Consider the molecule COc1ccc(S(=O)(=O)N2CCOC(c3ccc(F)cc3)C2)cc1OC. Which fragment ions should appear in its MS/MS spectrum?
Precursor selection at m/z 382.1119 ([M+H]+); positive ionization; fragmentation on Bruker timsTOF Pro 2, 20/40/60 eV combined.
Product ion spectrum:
++ [5–30 %]: 79.055 / 94.042 / 109.045 / 122.037 / 123.026 / 123.061 / 125.060 / 133.045 / 135.054 / 147.061 / 148.057 / 153.055 / 364.102 | +++ [> 30 %]: 77.039 / 137.060 / 150.072 / 164.088 / 181.091 / 201.023 / 382.113
